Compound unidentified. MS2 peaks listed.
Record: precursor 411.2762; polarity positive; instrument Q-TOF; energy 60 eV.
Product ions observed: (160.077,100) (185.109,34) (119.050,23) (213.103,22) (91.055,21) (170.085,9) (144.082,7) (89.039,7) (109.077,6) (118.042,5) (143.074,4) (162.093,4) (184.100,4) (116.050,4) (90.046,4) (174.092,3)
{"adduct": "[M+H]+", "formula": "C24H34N4O2", "smiles": "Cc1cc(C)n(Cc2cccc(C(=O)N3CCN(C(=O)C(C)(C)C)CC3(C)C)c2)n1", "name": "1-(4-{3-[(3,5-dimethyl-1H-pyrazol-1-yl)methyl]benzoyl}-3,3-dimethylpiperazin-1-yl)-2,2-dimethylpropan-1-one"}
